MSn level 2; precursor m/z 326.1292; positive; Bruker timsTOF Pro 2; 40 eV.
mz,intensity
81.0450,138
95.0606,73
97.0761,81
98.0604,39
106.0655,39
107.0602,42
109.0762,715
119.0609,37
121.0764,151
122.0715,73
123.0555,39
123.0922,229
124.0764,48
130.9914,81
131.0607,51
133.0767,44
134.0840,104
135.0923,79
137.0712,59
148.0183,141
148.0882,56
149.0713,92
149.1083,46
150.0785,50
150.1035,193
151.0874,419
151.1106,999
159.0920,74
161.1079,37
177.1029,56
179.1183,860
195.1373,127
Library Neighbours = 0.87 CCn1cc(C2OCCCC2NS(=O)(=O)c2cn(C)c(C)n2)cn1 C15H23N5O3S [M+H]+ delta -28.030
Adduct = [M+H]+
Neutral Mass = 325.1209
Formula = C13H19N5O3S
Fragments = 179.1183 C10H15N2O+; 151.0874 C8H11N2O+; 109.0762 C6H9N2+
Groups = sulfonamide; imidazole; pyrazole
Name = rac-N-[(2R,3S)-2-(1-ethyl-1H-pyrazol-4-yl)oxan-3-yl]-1H-imidazole-2-sulfonamide
Smiles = CCn1cc(C2OCCCC2NS(=O)(=O)c2ncc[nH]2)cn1
